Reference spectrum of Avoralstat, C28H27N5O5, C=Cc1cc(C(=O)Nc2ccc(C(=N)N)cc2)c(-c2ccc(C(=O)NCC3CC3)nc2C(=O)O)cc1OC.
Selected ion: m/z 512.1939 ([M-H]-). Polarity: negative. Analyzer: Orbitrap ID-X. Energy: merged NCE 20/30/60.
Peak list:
92.050 47 C6H6N-
117.045 145 C7H5N2-
134.072 150 C7H8N3-
143.025 130 C8H3N2O-
160.051 113 C8H6N3O-
210.092 267 C14H12NO-
307.144 138 C19H19N2O2-
333.123 37 C20H17N2O3-
355.118 78 C21H15N4O2-
452.171 108 C26H22N5O3-
468.202 999 C27H26N5O3-
512.191 167 C28H26N5O5-
